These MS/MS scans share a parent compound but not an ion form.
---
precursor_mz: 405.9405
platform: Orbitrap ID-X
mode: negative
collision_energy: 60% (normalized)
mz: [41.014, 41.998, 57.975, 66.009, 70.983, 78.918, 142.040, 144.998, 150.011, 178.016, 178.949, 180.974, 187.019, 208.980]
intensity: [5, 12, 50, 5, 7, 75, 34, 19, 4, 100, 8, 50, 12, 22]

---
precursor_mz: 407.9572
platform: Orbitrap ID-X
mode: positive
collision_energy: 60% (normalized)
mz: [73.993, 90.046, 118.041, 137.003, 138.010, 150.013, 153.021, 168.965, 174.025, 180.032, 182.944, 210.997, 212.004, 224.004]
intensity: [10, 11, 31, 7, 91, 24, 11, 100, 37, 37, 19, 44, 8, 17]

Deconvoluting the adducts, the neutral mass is 406.9478 from 405.9405 as [M-H]-, 406.9499 from 407.9572 as [M+H]+.
What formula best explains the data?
C16H11BrClN3OS
Which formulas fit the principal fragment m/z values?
from the [M-H]- precursor, 178.949 C8H4Br-, 178.016 C8H5ClN3-, 142.040 C8H4N3-, 78.918 Br-, 66.009 C2N3-
What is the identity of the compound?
1-(4-bromophenyl)-2-{[3-(2-chlorophenyl)-1H-1,2,4-triazol-5-yl]sulfanyl}ethanone
Putative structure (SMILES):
O=C(CSc1n[nH]c(-c2ccccc2Cl)n1)c1ccc(Br)cc1
